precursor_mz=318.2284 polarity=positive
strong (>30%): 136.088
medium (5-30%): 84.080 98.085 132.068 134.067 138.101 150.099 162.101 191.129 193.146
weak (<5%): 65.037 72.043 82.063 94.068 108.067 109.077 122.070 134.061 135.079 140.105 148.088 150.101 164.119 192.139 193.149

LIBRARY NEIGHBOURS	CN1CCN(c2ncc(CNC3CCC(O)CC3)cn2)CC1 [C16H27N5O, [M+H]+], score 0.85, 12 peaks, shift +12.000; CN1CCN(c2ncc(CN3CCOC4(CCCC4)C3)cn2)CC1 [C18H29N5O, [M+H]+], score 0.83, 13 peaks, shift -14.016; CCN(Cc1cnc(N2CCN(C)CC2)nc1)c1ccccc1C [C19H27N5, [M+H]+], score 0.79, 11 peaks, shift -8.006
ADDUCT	[M+H]+
NEUTRAL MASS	317.2216
CANDIDATE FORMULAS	C17H27N5O (-1.4 ppm), C16H31NO5 (+2.8 ppm), C14H28FN5O2 (-5.0 ppm); 8 CHNOPSFCl formulas within 10 ppm
FORMULA	C17H27N5O
FRAGMENTS	191.129 C10H15N4+, 138.101 C7H12N3+, 136.088 C7H10N3+, 132.068 C8H8N2+, 98.085 C5H10N2+
SMILES	CN1CCN(c2ncc(CN3CCOCC34CCC4)cn2)CC1
INSTRUMENT	Bruker timsTOF Pro 2
COLLISION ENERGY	40 eV
CCS	212.0
